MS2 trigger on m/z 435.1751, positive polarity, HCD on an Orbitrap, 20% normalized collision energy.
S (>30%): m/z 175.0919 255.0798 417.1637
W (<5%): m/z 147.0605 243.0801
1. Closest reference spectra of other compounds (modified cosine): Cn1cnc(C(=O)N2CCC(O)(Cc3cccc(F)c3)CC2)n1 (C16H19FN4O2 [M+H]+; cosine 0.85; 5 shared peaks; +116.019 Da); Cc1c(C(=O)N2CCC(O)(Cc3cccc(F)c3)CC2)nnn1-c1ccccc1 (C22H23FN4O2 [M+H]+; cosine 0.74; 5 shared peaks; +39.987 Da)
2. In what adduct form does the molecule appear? [M+H]+
3. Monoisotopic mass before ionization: 434.1676
4. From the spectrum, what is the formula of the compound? C22H27FN2O4S
5. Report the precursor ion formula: C22H28FN2O4S+
6. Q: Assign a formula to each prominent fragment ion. 417.1637 C22H26FN2O3S+, 255.0798 C11H15N2O3S+, 175.0919 C12H12F+
7. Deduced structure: CCN(C)C(=O)c1cccc(S(=O)(=O)N2CCC(O)(Cc3ccccc3F)CC2)c1
